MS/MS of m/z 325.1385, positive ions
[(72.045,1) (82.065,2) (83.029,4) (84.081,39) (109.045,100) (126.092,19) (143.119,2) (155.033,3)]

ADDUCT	[M+H]+
NEUTRAL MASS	324.1308
FORMULA	C16H21FN2O2S
DIAGNOSTIC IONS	109.045 = fluorobenzyl; 84.081 = tetrahydropyridinium (piperidine type)
SMILES	CC(=O)N1CCC(NC(=O)CSCc2cccc(F)c2)CC1
INSTRUMENT	Bruker timsTOF Pro 2
COLLISION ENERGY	40 eV
CCS	169.6
